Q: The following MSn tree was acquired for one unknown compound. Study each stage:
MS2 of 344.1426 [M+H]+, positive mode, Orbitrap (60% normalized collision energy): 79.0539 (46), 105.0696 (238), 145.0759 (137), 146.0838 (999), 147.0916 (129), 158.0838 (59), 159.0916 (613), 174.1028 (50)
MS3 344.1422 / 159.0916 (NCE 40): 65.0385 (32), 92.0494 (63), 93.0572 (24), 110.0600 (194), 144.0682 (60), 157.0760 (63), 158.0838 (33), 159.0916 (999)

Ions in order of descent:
C18H22N3O2S+, minus C8H11NO2S gives C10H11N2+
FORMULA	C18H21N3O2S
SMILES	Cc1ccc(S(=O)(=O)NCCc2cn3cccc(C)c3n2)c(C)c1
